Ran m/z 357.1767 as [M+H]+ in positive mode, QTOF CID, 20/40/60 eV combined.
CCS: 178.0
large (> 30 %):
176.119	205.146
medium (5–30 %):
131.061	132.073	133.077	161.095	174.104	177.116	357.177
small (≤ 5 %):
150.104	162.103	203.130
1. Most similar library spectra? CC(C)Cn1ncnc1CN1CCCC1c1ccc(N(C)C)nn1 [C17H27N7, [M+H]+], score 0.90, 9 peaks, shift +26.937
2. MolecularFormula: C14H19F3N8
3. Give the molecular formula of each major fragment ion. 205.146 C11H17N4+, 176.119 C10H14N3+, 174.104 C10H12N3+
4. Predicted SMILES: CN(C)c1ccc(C2CCCN2Cc2nnnn2CC(F)(F)F)nn1
